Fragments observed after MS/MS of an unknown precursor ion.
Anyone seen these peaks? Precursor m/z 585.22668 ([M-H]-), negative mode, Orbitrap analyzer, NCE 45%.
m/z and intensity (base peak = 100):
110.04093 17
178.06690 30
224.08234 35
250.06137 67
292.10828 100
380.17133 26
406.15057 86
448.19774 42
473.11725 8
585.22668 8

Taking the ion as [M-H]-, the neutral mass is 585.22668 + 1.0073 = 586.2340 Da.
Only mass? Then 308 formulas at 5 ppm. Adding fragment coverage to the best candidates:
C31H31FN6O5 -0.1 ppm, 98%
C25H39ClN6O6S -0.1 ppm, 98%
C23H32F6N6O5 +0.2 ppm, 98%
C27H36F2N2O10 +0.3 ppm, 98%
Fragment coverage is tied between C31H31FN6O5 and C23H32F6N6O5; the assignment is C31H31FN6O5 (-0.1 ppm, RDBE 19).
Major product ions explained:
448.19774 C24H26N5O4-, loss of C7H4FNO
406.15057 C21H20N5O4-, loss of C10H10FNO
380.17133 C20H22N5O3-, loss of C11H8FNO2
292.10828 C17H14N3O2-, loss of C14H16FN3O3
250.06137 C14H8N3O2-, loss of C17H22FN3O3
224.08234 C13H10N3O-, loss of C18H20FN3O4
178.06690 C10H9FNO-, loss of C21H21N5O4
Best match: Tyrosine kinase inhibitor (C31H31FN6O5), SMILES n1ccc(Oc2ccc(NC(=O)C3(C(=O)Nc4ccc(F)cc4)CC3)cc2)c2cc(C(=O)NCCN3CCOCC3)[nH]c12
